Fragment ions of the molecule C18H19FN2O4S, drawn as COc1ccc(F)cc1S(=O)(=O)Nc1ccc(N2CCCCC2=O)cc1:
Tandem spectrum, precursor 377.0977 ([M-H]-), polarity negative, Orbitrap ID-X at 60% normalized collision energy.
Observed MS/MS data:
+++ (>30%): 298.1109	297.1031	189.1022 [C11H13N2O-]	188.0944	98.0604 [C5H8NO-]. ++ (5-30%): 377.0965 [C18H18FN2O4S-]	361.0652 [C17H14FN2O4S-]	281.1083	243.0561	199.0428	198.0348	126.0114	105.0450 [C6H5N2-]	104.0373 [C6H4N2-]	83.0494 [C5H7O-]. + (<5%): 254.0971	216.0693	41.9980 [CNO-].
